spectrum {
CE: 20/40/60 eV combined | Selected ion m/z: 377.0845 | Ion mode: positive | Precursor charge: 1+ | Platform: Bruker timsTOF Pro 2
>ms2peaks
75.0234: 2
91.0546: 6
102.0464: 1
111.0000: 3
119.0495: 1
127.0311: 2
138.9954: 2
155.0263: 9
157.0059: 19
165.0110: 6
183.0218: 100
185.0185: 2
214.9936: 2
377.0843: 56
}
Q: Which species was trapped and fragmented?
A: [M+H]+
Q: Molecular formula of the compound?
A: C17H17ClN4O2S
Q: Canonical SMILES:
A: Cc1nc2nc(SCc3cc(Cl)c4c(c3)OCCO4)nn2c(C)c1C
